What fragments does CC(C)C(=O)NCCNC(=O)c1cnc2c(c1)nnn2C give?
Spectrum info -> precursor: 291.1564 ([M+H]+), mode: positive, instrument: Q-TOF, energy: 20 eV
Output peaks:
productMz = [113.108, 114.092, 133.040, 161.047, 175.098, 176.083, 203.105, 204.088, 221.115, 291.156]
intensity = [27, 21, 10, 16, 4, 22, 16, 100, 78, 22]
CCS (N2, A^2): 174.0
